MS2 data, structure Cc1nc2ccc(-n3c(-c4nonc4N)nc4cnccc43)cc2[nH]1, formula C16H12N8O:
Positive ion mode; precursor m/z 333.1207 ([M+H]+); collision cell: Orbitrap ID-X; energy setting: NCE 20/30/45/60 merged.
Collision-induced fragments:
tall, 30-100%: 275.1047, 333.1206 [C16H13N8O+]. medium, 5-30%: 291.0996, 274.0972, 273.0894, 261.1016, 248.0936 [C14H10N5+]. short, 0-5%: 131.0604 [C8H7N2+], 221.0828, 247.0859, 180.0559, 234.0782 [C13H8N5+], 232.0625 [C13H6N5+].
